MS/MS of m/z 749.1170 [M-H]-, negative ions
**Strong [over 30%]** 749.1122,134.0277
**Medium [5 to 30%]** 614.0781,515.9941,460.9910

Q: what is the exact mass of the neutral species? 750.1228
Molecular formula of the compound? C33H31Cl2F3N6O3S2
Which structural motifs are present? amide; sulfonamide; benzene ring; piperidine; pyrrolidine; thiophene; pyrazole
Which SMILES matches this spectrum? O=C(NN1CCCCC1)c1nn(-c2ccc(Cl)cc2Cl)c(-c2ccc(C#Cc3ccc(C(F)(F)F)cc3)s2)c1CNS(=O)(=O)N1CCCC1
Chemical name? CB1-IN-1
Which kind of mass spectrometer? Orbitrap ID-X
Collision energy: 20% (normalized)
